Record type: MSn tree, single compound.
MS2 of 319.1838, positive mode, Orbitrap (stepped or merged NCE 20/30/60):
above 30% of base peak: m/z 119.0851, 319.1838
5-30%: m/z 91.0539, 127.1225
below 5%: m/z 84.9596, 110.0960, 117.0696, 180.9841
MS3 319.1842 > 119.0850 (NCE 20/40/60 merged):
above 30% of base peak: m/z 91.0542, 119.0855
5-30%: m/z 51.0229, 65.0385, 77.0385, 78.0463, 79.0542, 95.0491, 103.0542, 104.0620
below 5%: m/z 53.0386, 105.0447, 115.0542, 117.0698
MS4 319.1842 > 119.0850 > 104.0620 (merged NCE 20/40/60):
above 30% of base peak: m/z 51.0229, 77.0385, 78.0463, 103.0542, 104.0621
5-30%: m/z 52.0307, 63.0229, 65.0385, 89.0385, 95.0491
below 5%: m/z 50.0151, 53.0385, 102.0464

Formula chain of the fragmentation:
C18H27N2OS+ -(C9H16N2OS)-> C9H11+ -(CH3)-> C8H8+
{"adduct": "[M+H]+", "formula": "C18H26N2OS", "smiles": "Cc1cc(C)cc(CSCC(=O)NN=C2CCCCCC2)c1"}
